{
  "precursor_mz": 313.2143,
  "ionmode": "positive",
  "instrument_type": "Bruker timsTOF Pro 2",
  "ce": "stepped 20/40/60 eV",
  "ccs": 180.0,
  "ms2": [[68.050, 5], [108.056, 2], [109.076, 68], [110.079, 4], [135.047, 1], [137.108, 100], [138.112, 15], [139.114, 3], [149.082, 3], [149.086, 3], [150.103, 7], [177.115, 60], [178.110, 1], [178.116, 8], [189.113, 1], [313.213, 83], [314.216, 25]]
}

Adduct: [M+H-H2O]+
Candidate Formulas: C14H27FN6O2 (-1.1 ppm), C17H26N6O (+2.4 ppm), C15H31N4O2P (-2.6 ppm), C17H34N2S2 (+3.8 ppm), C19H35ClS (+8.4 ppm); 17 CHNOPSFCl formulas within 10 ppm
Formula: C17H26N6O
Fragments: 177.115 C9H13N4+, 137.108 C8H13N2+, 109.076 C6H9N2+
Smiles: CCn1nc(C)c(CNc2cc(N3CCCC3CO)ncn2)c1C
Name: [1-(6-{[(1-ethyl-3,5-dimethyl-1H-pyrazol-4-yl)methyl]amino}pyrimidin-4-yl)pyrrolidin-2-yl]methanol
